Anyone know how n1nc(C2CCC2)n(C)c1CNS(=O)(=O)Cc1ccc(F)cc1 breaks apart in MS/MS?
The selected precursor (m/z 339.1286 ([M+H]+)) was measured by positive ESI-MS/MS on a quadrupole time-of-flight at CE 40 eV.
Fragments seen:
83.0291|4
109.0455|100
110.0720|23
122.0722|11
123.0671|10
124.0748|3
136.0875|5
137.0829|21
137.0964|4
138.0907|16
138.1033|16
150.1040|4
151.0989|21
165.1143|25
166.1220|18
167.0390|7
185.0497|26
213.0803|25
311.0984|6
